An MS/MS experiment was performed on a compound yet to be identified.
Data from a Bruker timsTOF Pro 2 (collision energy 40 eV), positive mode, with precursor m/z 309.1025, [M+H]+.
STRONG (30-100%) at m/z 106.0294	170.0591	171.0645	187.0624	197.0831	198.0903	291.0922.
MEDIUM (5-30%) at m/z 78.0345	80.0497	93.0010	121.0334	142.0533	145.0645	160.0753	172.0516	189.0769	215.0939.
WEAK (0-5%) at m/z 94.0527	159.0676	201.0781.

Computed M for [M+H]+: 309.1025 - 1.0073 = 308.0952
Elemental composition C13H16N4O3S (+3.0 ppm, RDBE 8), picked from 55 formulas within 10 ppm.
Explained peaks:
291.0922 C13H15N4O2S+, loss of water (H2O)
215.0939 C11H11N4O+, loss of C2H6O2S
197.0831 C11H9N4+, loss of C2H8O3S
189.0769 C9H9N4O+, loss of C4H8O2S
187.0624 C9H7N4O+, loss of C4H10O2S
172.0516 C9H6N3O+, loss of C4H11NO2S
106.0294 C6H4NO+, loss of C7H13N3O2S
93.0010 C2H5O2S+, loss of C11H12N4O
78.0345 C5H4N+, loss of C8H13N3O3S
These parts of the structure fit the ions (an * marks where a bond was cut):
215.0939 *CCn1ccc(NC(=O)c2cccnc2)n1
189.0769 *n1ccc(NC(=O)c2cccnc2)n1
187.0624 *n1ccc(NC(=O)c2cccnc2)n1
106.0294 *C(=O)c1cccnc1
Verdict: N-{1-[2-(ethanesulfonyl)ethyl]-1H-pyrazol-3-yl}pyridine-3-carboxamide, formula C13H16N4O3S, SMILES CCS(=O)(=O)CCn1ccc(NC(=O)c2cccnc2)n1.
